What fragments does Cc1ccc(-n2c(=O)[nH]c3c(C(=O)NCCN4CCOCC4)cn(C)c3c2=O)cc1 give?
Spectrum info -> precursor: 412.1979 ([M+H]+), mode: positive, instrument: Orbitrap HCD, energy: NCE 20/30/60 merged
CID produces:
strong:
192.0766	325.1293	412.1976
medium:
149.0345	164.0817	167.0451	236.0666	281.1398	282.0876	300.0980
weak:
114.0910	281.1036
